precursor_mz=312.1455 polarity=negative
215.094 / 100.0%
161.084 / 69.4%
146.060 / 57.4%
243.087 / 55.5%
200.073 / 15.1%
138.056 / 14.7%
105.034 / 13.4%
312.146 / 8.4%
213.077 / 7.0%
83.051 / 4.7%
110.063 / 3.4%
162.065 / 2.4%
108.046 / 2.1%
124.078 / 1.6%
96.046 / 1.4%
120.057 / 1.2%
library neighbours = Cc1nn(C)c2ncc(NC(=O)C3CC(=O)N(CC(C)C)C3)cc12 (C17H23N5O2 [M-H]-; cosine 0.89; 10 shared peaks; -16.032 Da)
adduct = [M-H]-
candidate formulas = C13H23ClF3N3 (-1.5 ppm), C9H24FN7S2 (+2.9 ppm), C16H19N5O2 (-3.5 ppm); 24 CHNOPSFCl formulas within 10 ppm
formula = C16H19N5O2
fragments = 243.087 C12H11N4O2-, 215.094 C11H11N4O-, 213.077 C11H9N4O-, 161.084 C8H9N4-, 138.056 C7H8NO2-, 105.034 C7H5O-, 83.051 C5H7O-
smiles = Cc1nn(C)c2ncc(NC(=O)C3CC(=O)N(C4CC4)C3)cc12
name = 1-cyclopropyl-N-{1,3-dimethyl-1H-pyrazolo[3,4-b]pyridin-5-yl}-5-oxopyrrolidine-3-carboxamide
instrument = Bruker timsTOF Pro 2
collision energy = 40 eV
ccs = 193.8
